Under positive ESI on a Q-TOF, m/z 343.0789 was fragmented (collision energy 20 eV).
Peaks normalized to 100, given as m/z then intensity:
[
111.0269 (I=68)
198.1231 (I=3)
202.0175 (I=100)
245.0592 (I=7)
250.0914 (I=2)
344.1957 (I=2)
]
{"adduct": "[M+H]+", "formula": "C14H18N2O4S2", "smiles": "CNS(=O)(=O)c1cc(C(=O)N(C)Cc2sccc2C)c(C)o1"}
